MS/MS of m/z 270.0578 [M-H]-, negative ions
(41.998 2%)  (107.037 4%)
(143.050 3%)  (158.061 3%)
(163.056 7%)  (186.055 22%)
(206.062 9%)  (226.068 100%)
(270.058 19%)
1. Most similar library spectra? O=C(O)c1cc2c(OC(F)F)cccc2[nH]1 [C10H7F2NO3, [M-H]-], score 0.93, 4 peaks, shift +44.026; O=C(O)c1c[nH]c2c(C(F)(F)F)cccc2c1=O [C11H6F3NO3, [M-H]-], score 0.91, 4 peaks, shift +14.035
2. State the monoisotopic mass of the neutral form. 271.0656
3. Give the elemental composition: C12H11F2NO4
4. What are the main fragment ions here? 226.068 C11H10F2NO2-; 206.062 C11H9FNO2-; 186.055 C11H8NO2-; 107.037 C6H5NO-
5. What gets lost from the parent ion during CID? CO2 (carbon dioxide) to 226.068
6. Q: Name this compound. 5-(3,3-difluorocyclobutaneamido)-2-hydroxybenzoic acid
7. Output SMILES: O=C(O)c1cc(NC(=O)C2CC(F)(F)C2)ccc1O
8. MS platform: Orbitrap ID-X
9. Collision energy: NCE 30
